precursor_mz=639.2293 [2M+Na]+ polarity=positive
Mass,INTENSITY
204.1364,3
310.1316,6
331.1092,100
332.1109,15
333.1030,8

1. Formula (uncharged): C15H20N2O3S
2. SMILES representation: CC1CCN(S(=O)(=O)c2ccc3c(c2)C(=O)NCC3)CC1
3. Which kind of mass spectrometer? Bruker timsTOF Pro 2
4. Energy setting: 40 eV
5. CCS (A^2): 248.4
